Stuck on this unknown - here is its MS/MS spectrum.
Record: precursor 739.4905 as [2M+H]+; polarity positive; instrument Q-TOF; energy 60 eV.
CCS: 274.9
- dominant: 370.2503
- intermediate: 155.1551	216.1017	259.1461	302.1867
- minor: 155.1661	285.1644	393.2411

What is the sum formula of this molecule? C22H31N3O2. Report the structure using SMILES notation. Cc1cc(C)cc(N2CCC(C(=O)N3CCN(C4CCCC4)CC3)C2=O)c1.
